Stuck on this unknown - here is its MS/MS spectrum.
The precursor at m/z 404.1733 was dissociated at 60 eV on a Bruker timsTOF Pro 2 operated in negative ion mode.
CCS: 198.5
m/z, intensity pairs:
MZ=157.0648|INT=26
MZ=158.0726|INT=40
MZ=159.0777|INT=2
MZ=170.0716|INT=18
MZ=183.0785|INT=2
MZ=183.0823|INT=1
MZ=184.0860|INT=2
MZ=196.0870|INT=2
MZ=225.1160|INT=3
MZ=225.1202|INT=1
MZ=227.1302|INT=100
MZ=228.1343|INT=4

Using [M-H]-, the arithmetic 404.1733 + 1.0073 gives 405.1806 Da for M.
10 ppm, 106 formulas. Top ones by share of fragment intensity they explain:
C22H23N5O3 +1.2 ppm, 99%
C19H24FN5O4 -1.6 ppm, 99%
C20H25F2N5S +1.7 ppm, 100%
C20H28N3O4P -2.9 ppm, 99%
C16H24N9O2P +3.7 ppm, 100%
Fragment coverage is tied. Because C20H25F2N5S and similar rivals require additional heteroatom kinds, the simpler C22H23N5O3 is chosen (+1.2 ppm; RDBE 14).
Product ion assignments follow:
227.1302 C13H15N4-, loss of C9H7NO3
170.0716 C10H8N3-, loss of C12H14N2O3
158.0726 C9H8N3-, loss of C13H14N2O3
The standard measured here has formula C22H23N5O3 and structure O=C(NCc1ccc2c(c1)OCO2)N1CCCC(c2n[nH]c(-c3ccccc3)n2)C1.
